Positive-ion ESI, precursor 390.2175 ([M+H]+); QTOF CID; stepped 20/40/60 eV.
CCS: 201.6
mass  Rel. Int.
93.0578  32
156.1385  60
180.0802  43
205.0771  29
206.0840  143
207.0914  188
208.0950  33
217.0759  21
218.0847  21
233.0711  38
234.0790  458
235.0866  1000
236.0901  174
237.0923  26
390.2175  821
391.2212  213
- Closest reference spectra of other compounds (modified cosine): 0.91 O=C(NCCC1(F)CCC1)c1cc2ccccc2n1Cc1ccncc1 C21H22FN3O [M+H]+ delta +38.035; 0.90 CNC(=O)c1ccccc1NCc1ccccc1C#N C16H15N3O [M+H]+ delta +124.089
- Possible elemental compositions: C24H27N3O2 (-0.3 ppm), C21H31ClF3N (+1.3 ppm), C18H32ClN3O4 (+5.4 ppm); 61 CHNOPSFCl formulas within 10 ppm
- Which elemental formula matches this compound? C24H27N3O2
- What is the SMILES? O=C(c1cc2ccccc2n1Cc1ccncc1)N1CCC2(CCC2)C(CO)C1
